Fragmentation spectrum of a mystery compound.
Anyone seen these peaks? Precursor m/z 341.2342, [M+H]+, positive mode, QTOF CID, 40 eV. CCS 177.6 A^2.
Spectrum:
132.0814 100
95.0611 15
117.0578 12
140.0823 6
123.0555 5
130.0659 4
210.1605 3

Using [M+H]+, the arithmetic 341.2342 - 1.0073 gives 340.2269 Da for M.
Candidate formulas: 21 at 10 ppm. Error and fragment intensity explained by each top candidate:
C17H29FN4O2 -1.6 ppm, 98%
C20H28N4O +1.8 ppm, 100%
C18H33N2O2P -3.1 ppm, 91%
C13H25FN10 +6.3 ppm, 92%
C17H32N4OS -8.1 ppm, 98%
Top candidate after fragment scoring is C20H28N4O at +1.8 ppm with RDBE 9.
The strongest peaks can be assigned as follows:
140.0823 C6H10N3O+, loss of C14H19N
132.0814 C9H10N+, loss of C11H19N3O
130.0659 C9H8N+, loss of C11H21N3O
123.0555 C6H7N2O+, loss of C14H22N2
117.0578 C8H7N+, loss of C12H22N3O
95.0611 C5H7N2+, loss of C15H22N2O
Fragment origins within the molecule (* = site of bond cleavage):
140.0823 *N(*)C(=O)Cc1cnn(C)c1
132.0814 *C1CCCc2cccnc21
130.0659 *C1CCCc2cccnc21
123.0555 *C(=O)Cc1cnn(C)c1
This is 2-(1-methyl-1H-pyrazol-4-yl)-N-(pentan-3-yl)-N-(5,6,7,8-tetrahydroquinolin-8-yl)acetamide (C20H28N4O): CCC(CC)N(C(=O)Cc1cnn(C)c1)C1CCCc2cccnc21
Positional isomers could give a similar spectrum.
